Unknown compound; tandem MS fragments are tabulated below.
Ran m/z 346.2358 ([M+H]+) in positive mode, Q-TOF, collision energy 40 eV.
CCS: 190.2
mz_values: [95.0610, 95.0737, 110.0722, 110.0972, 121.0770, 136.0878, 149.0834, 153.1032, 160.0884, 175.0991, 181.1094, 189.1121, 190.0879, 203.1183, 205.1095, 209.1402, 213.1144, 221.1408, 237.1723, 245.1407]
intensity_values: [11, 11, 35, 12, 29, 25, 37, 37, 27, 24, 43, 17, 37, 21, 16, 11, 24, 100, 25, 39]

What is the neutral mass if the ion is [M+H]+? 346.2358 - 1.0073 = 345.2285 Da.
Accurate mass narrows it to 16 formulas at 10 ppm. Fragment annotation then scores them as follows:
C19H30F3NO +1.7 ppm, 64%
C17H27N7O +2.4 ppm, 97%
C17H35N3S2 +3.7 ppm, 59%
C21H31NO3 -5.4 ppm, 80%
C16H31N3O5 +6.2 ppm, 76%
Annotation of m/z 121.0770 as C7H9N2+ requires C17H27N7O; C21H31NO3 cannot supply it.
The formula C17H27N7O best accounts for the observed fragments, at +2.4 ppm and RDBE 8.
My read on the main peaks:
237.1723 C12H21N4O+, loss of C5H7N3
221.1408 C11H17N4O+, loss of C6H11N3
190.0879 C9H10N4O+, loss of C8H18N3
181.1094 C8H13N4O+, loss of C9H15N3
160.0884 C9H10N3+, loss of C8H18N4O
149.0834 C7H9N4+, loss of C10H19N3O
136.0878 C7H10N3+, loss of C10H18N4O
121.0770 C7H9N2+, loss of C10H19N5O
110.0722 C5H8N3+, loss of C12H20N4O
Fragment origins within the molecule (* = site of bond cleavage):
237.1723 *C1CC(OC)CN1Cc1cn(C(C)(C)C)nn1
221.1408 *CN1CC(OC)CC1c1nc(C2CC2)n[nH]1
190.0879 *OC1CC(c2nc(C3CC3)n[nH]2)N(*)C1
136.0878 *Cc1cn(C(C)(C)C)nn1
Record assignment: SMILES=COC1CC(c2nc(C3CC3)n[nH]2)N(Cc2cn(C(C)(C)C)nn2)C1; formula=C17H27N7O
